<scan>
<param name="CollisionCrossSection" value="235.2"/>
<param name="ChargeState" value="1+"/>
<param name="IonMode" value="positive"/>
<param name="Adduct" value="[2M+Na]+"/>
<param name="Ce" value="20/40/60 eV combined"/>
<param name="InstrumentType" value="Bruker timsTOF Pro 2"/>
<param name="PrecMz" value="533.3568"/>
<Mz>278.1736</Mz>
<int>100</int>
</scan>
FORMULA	C14H25NO3
FRAGMENTS	278.1736 C14H25NNaO3+
